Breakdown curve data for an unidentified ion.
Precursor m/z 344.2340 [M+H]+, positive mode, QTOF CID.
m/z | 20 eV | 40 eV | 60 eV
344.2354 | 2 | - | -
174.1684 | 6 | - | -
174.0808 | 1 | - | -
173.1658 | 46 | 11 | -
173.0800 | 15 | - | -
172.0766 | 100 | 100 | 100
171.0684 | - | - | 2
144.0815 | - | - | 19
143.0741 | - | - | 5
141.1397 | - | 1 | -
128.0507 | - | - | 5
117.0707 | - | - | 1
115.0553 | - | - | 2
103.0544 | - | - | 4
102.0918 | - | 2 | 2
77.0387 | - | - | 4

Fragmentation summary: 173.1658 C9H21N2O+, 172.0766 C11H10NO+, 144.0815 C10H10N+. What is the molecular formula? C20H29N3O2. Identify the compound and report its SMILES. CCC1CN(Cc2ccc(O)c3nc(C)ccc23)CCN1CCOC.
